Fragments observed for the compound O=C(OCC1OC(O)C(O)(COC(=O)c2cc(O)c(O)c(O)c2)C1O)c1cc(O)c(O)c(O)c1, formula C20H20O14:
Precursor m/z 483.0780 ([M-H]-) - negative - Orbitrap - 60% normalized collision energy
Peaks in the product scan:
107.0132; I=53 "C6H3O2-"
125.0237; I=629 "C6H5O3-"
169.0133; I=999 "C7H5O5-"
241.0346; I=22 "C10H9O7-"
